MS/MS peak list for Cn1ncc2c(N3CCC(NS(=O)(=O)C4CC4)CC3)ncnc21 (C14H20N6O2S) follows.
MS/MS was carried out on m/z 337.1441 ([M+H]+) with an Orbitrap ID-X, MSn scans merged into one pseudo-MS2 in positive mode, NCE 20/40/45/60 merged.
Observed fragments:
strong (>30%): 133.0508 [C6H5N4+] 162.0773 [C7H8N5+] 337.1441 [C14H21N6O2S+]
medium (5-30%): 51.0229 [C4H3+] 56.0494 [C3H6N+] 78.0337 [C5H4N+] 79.0290 188.0930 [C9H10N5+] 216.1244 [C11H14N5+]
weak (<5%): 67.0541 [C5H7+] 77.0133 106.0399
